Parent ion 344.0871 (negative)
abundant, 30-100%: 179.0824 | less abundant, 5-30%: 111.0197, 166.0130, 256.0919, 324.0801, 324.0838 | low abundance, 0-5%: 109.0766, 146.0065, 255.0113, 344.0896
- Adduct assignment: [M-H]-
- Exact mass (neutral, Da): 345.0947
- Based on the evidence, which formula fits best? C17H16FN3O2S
- What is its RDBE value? 11
- Structural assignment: N#Cc1ccc(F)c(CSc2nc(O)cc(=O)n2C2CCCC2)c1
- Which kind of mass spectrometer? Orbitrap ID-X
- CE: 20% (normalized)
